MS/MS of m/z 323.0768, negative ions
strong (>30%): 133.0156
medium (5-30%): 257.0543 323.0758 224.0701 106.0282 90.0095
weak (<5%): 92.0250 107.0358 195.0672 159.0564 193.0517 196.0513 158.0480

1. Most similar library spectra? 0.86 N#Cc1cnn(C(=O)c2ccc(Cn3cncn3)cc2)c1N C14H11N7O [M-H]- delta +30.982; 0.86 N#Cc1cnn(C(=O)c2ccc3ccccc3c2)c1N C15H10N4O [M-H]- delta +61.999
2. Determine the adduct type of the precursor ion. [M-H]-
3. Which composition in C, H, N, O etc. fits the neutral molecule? C14H11F3N4O2
4. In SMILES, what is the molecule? N#Cc1cnn(C(=O)c2ccc(COCC(F)(F)F)cc2)c1N
5. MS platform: Bruker timsTOF Pro 2
6. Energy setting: 40 eV
7. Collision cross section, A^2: 173.4
